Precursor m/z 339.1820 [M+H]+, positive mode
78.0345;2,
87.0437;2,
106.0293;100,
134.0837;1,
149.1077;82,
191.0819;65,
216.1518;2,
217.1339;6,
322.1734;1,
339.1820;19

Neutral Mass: 338.1743
Candidate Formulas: C19H22N4O2 (+1.3 ppm), C11H23F5N4O2 (+1.8 ppm), C19H30OS2 (+2.7 ppm), C16H32ClO3P (-9.0 ppm); 39 CHNOPSFCl formulas within 10 ppm
Formula: C19H22N4O2
Fragments: 217.1339 C13H17N2O+; 191.0819 C10H11N2O2+; 149.1077 C9H13N2+; 106.0293 C6H4NO+
Smiles: CN1CCN(C(=O)CCCNC(=O)c2cccnc2)c2ccccc21
Instrument: Bruker timsTOF Pro 2
Collision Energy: 20 eV
Ccs: 180.9
